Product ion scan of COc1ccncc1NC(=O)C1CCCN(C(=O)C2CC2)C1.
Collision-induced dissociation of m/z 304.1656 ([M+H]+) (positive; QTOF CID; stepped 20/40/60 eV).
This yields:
mz,intensity,formula
69.034,6,C4H5O+
84.081,51,C5H10N+
110.048,12,C5H6N2O+
110.060,2,C6H8NO+
112.076,35,C6H10NO+
125.071,45,C6H9N2O+
151.051,2,C7H7N2O2+
152.108,19,C9H14NO+
180.102,33,C10H14NO2+
218.129,4,C12H16N3O+
236.139,8,C12H18N3O2+
272.140,3,C15H18N3O2+
304.166,100,C16H22N3O3+
Ion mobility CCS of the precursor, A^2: 168.9
